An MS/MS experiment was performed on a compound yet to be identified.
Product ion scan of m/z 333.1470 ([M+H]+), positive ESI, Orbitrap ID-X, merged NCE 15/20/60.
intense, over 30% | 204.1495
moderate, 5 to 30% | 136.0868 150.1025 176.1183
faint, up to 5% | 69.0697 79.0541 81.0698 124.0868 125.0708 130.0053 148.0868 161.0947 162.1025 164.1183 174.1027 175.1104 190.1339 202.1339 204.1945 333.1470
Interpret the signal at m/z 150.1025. C8H12N3+
Name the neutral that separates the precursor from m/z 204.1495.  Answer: C5H4ClNO
What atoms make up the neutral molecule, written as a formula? C17H21ClN4O
Ring/double-bond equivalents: 9
Resolved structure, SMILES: CCc1cnc(N2CCC(COc3ccncc3Cl)CC2)nc1
